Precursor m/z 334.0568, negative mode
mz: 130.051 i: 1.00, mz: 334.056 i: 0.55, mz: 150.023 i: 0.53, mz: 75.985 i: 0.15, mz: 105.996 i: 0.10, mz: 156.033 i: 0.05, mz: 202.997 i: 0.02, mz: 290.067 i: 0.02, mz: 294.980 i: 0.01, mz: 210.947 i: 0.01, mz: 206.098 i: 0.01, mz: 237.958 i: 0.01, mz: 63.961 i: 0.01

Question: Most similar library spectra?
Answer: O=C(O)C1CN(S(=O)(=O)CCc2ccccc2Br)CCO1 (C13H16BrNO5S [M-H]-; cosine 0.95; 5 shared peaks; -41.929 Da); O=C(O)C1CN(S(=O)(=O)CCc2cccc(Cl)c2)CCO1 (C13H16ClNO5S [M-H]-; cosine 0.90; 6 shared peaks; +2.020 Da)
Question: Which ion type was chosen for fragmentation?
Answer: [M-H]-
Question: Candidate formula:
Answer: C13H15F2NO5S
Question: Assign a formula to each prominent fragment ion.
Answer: 150.023 C4H8NO3S-; 105.996 C2H4NO2S-; 75.985 CH2NOS-
Question: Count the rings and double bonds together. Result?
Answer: 6
Question: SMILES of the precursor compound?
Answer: O=C(O)C1CN(S(=O)(=O)CCc2c(F)cccc2F)CCO1
Question: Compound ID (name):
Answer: 4-[2-(2,6-difluorophenyl)ethanesulfonyl]morpholine-2-carboxylic acid
Question: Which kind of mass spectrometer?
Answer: Bruker timsTOF Pro 2
Question: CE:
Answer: 20/40/60 eV combined
Question: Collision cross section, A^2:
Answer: 182.3
